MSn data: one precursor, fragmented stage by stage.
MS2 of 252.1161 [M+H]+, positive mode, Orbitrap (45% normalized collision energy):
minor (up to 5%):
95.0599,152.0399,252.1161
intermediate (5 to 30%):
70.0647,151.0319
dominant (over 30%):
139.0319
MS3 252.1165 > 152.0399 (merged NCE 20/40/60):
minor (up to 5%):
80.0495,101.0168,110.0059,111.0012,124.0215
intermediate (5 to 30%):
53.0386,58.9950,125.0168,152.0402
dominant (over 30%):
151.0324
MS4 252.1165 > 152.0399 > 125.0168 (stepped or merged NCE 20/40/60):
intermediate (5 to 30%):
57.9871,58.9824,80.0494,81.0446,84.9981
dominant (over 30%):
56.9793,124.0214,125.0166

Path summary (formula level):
C12H18N3OS+ -(C5H10NO)-> C7H8N2S+ -(C2H3)-> C5H5N2S+
FORMULA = C12H17N3OS
SMILES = Cc1nc2sccn2c1CNC1CCOCC1
